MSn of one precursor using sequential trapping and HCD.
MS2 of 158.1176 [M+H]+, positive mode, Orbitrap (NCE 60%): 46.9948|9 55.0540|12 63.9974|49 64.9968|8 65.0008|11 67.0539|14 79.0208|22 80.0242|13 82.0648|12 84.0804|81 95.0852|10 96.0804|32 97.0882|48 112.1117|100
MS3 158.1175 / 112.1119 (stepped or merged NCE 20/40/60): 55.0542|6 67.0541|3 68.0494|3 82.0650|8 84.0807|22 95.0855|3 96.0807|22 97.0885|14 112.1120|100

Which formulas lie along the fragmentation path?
C8H16NO2+, minus CH2O2 gives C7H14N+
1. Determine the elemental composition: C8H15NO2
2. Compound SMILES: CC1(C)CCCNC1C(=O)O
